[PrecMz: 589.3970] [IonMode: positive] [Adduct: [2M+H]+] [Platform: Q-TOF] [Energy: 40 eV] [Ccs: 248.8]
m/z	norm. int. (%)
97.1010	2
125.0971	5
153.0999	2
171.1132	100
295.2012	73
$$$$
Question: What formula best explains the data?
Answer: C16H26N2O3
Question: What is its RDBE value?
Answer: 5
Question: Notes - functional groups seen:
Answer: lactone; amide; tertiary amine; piperazine
Question: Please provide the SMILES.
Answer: O=C1OCCC1N1CCN(C(=O)CC2CCCCC2)CC1
